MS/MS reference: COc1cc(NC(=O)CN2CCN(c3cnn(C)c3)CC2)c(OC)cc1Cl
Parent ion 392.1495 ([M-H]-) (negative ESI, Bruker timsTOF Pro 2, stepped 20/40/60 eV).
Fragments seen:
mz:392.1491 ab:100 = C18H23ClN5O3-
mz:182.9730 ab:71
mz:197.9968 ab:17 = C8H5ClNO3-
mz:146.9971 ab:4
mz:171.0073 ab:2
mz:198.0076 ab:2
CCS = 196.7
